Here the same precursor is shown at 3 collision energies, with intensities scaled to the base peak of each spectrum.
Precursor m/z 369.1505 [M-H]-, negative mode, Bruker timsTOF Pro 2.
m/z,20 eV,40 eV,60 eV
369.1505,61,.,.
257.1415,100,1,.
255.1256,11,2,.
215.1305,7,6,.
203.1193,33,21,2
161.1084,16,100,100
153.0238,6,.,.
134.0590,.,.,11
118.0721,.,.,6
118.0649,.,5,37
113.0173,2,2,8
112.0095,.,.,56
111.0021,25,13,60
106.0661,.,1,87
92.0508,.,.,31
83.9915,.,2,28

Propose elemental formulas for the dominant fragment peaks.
203.1193 C12H15N2O-, 161.1084 C10H13N2-, 118.0649 C8H8N-, 106.0661 C7H8N-, 92.0508 C6H6N-
State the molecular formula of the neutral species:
C18H22N6OS
What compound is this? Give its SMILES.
Cc1cn2nc(NCCC(=O)N3CCN(c4ccccc4)CC3)sc2n1
